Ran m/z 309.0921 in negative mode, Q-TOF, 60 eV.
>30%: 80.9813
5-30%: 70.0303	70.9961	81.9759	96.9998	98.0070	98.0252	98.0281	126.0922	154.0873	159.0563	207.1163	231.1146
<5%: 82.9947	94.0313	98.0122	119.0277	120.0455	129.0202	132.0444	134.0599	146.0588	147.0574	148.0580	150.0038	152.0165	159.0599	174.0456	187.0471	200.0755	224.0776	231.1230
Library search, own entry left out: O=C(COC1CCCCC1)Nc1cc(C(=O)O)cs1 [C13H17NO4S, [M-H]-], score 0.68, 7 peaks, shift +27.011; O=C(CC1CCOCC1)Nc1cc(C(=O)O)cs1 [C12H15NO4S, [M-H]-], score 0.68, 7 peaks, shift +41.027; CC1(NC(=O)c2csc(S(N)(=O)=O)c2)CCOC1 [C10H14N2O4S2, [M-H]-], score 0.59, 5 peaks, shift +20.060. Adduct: [M-H]-. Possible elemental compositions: C14H24ClFS2 (+0.6 ppm), C14H18N2O4S (+2.1 ppm), C11H16F6O3 (-3.2 ppm), C20H13F3 (+7.9 ppm), C11H20Cl2N4O2 (+9.8 ppm); 55 CHNOPSFCl formulas within 10 ppm. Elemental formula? C14H18N2O4S. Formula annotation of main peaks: 154.0873 C8H12NO2-; 147.0574 C8H7N2O-; 126.0922 C7H12NO-; 98.0252 C4H4NO2-; 98.0070 C4H4NS-; 96.9998 C4H3NS-; 80.9813 C4HS-; 70.0303 C3H4NO-. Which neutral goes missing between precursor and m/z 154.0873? C6H5NO2S. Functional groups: carboxylic acid; amide; lactam; thiophene. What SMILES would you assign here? CC(C)CN1CC(C(=O)Nc2cc(C(=O)O)cs2)CC1=O. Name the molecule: 5-[1-(2-methylpropyl)-5-oxopyrrolidine-3-amido]thiophene-3-carboxylic acid.
